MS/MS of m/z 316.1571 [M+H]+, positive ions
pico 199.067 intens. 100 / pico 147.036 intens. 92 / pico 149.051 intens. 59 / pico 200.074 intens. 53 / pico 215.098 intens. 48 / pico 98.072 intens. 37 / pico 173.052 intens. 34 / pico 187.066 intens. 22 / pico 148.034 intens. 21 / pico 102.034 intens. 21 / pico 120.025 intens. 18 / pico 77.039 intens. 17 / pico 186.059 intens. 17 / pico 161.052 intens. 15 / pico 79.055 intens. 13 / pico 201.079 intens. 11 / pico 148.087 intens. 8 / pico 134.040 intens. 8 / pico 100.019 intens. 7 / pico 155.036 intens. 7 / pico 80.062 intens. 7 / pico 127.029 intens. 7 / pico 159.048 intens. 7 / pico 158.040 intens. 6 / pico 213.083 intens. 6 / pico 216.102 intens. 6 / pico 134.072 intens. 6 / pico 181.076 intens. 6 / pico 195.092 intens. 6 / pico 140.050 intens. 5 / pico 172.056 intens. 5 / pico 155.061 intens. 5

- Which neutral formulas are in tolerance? C10H26ClN5O2S (+0.8 ppm), C16H18FN5O (+0.9 ppm), C13H19F2N5O2 (-2.7 ppm), C11H25NO9 (-9.9 ppm); 33 CHNOPSFCl formulas within 10 ppm
- Molecular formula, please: C16H18FN5O
- formula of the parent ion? C16H19FN5O+
- What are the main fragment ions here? 215.098 C13H12FN2+; 200.074 C12H9FN2+; 199.067 C12H8FN2+; 187.066 C11H8FN2+; 173.052 C10H6FN2+; 149.051 C8H6FN2+; 147.036 C8H4FN2+; 98.072 C4H8N3+
- 2D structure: Cn1cnnc1CC1(O)CCCN(c2ccc(C#N)cc2F)C1
- Which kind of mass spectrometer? Bruker timsTOF Pro 2
- Energy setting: 60 eV
- Collision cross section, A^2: 175.4
